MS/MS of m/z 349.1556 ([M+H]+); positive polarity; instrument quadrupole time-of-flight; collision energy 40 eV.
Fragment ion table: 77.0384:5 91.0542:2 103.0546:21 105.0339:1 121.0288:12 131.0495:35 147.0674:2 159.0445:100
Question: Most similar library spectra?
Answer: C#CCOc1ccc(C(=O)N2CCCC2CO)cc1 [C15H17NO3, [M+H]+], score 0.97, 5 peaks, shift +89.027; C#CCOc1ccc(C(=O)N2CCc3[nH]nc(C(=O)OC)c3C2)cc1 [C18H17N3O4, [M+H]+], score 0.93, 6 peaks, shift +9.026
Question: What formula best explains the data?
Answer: C21H20N2O3
Question: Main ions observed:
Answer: 159.0445 C10H7O2+, 131.0495 C9H7O+, 103.0546 C8H7+
Question: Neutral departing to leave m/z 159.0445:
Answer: C11H14N2O
Question: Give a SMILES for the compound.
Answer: C#CCOc1ccc(C(=O)N2CC3CC(C2)c2cccc(=O)n2C3)cc1
